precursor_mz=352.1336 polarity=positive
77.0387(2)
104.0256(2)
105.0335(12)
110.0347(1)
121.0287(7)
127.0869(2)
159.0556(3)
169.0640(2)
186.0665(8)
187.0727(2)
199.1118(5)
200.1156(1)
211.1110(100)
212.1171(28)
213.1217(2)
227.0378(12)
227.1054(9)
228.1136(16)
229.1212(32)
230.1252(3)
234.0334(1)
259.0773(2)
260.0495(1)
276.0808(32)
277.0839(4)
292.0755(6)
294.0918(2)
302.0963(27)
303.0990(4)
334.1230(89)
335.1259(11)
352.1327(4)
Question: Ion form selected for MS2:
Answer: [M+H]+
Question: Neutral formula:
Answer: C16H21N3O4S
Question: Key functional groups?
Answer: amide; sulfone; methoxy; benzene ring; pyrazole
Question: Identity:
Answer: 4-(2-methoxyethanesulfonyl)-N-[3-(propan-2-yl)-1H-pyrazol-5-yl]benzamide
Question: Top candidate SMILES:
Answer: COCCS(=O)(=O)c1ccc(C(=O)Nc2cc(C(C)C)n[nH]2)cc1
Question: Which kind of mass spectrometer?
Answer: Bruker timsTOF Pro 2
Question: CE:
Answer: 40 eV
Question: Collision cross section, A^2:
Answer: 194.5
